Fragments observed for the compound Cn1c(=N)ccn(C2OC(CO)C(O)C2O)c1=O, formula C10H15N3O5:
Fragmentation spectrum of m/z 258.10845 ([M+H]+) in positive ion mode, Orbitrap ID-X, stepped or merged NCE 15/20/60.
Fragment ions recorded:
mz,intensity
95.02364,3
109.03928,12
126.06576,100
